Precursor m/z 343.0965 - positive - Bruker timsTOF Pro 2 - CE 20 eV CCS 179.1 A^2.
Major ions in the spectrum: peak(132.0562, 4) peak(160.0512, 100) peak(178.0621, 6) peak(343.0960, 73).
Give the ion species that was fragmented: [M+H]+. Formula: C17H15ClN4O2. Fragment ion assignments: 160.0512 C8H6N3O+, 132.0562 C7H6N3+. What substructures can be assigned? amide, benzene ring, pyridine, imidazole, aryl chloride. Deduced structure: CC1CN(C(=O)c2ccnc3c2ncn3C)c2cccc(Cl)c2O1.
